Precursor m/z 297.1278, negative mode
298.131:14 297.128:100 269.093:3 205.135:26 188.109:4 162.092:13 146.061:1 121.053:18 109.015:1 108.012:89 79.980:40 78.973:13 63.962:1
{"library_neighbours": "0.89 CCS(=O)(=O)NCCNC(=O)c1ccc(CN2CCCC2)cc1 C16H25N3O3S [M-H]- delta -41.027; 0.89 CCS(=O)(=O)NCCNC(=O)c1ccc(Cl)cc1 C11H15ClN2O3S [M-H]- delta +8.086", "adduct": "[M-H]-", "formula": "C14H22N2O3S", "fragments": "205.135 C12H17N2O-; 188.109 C12H14NO-; 162.092 C10H12NO-; 121.053 C7H7NO-; 108.012 C2H6NO2S-; 79.980 H2NO2S-; 78.973 HNO2S-", "smiles": "CCS(=O)(=O)NCCN1CC(C)Oc2ccc(C)cc21", "instrument": "Bruker timsTOF Pro 2", "collision_energy": "stepped 20/40/60 eV", "ccs": "194.3"}
